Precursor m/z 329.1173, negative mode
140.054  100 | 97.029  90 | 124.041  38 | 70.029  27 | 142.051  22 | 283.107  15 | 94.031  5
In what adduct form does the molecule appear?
[M+HCOO]-
Anyone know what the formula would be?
C13H20N2O3S
Structure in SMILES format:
CC(C)(C)c1ncc(C(=O)NC2CC(O)C(O)C2)s1
Instrument:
Bruker timsTOF Pro 2
Collision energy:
40 eV
CCS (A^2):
181.6
